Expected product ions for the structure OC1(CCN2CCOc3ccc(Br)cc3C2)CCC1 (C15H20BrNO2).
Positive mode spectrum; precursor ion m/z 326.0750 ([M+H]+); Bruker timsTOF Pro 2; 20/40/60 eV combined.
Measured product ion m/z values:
78.0469 (2, C6H6+), 124.1128 (5, C8H14N+), 131.0498 (2, C9H7O+), 132.0572 (15, C9H8O+), 134.0731 (8, C9H10O+), 160.0763 (5, C10H10NO+), 168.9650 (2, C7H6Br+), 184.9598 (7, C7H6BrO+), 210.9757 (2, C9H8BrO+), 240.0025 (100, C10H11BrNO+), 256.0338 (2, C11H15BrNO+), 308.0647 (8, C15H19BrNO+), 326.0759 (72, C15H21BrNO2+)
